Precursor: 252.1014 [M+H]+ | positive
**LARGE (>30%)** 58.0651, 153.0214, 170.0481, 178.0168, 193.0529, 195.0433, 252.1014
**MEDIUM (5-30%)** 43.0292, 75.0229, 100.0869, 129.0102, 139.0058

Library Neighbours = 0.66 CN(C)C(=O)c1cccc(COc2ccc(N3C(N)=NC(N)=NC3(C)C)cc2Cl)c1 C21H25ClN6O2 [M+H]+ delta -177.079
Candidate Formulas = C8H17N3O4S (+0.6 ppm), C11H14ClN5 (+1.4 ppm), C11H13F4NO (+3.2 ppm), C9H13N7S (-4.7 ppm); 10 CHNOPSFCl formulas within 5 ppm
Formula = C11H14ClN5
Precursor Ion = C11H15ClN5+
Name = Cycloguanil
Smiles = CC1(C)N=C(N)N=C(N)N1c1ccc(Cl)cc1
Instrument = Orbitrap ID-X, MSn scans merged into one pseudo-MS2
Collision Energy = stepped or merged NCE 20/30/40/60
